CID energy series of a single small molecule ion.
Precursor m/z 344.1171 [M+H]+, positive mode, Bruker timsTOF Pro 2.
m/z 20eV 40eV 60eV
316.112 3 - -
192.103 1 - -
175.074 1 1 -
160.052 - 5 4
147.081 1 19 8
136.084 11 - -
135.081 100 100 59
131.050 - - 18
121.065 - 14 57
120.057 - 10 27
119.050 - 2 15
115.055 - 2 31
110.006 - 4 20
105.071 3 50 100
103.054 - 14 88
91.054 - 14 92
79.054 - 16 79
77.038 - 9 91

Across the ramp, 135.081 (C9H11O+) is the base peak at the low end and 105.071 (C8H9+) at the high end.
- Major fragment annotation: 147.081 C10H11O+, 135.081 C9H11O+, 131.050 C9H7O+, 121.065 C8H9O+, 119.050 C8H7O+, 115.055 C9H7+, 105.071 C8H9+, 103.054 C8H7+
- Top-ranked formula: C16H17N5O2S
- Any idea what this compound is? N-[2-(4-methoxyphenyl)ethyl]-2-[5-(thiophen-2-yl)-2H-1,2,3,4-tetrazol-2-yl]acetamide
- Top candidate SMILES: C(C(=O)NCCc1ccc(OC)cc1)n1nnc(-c2cccs2)n1
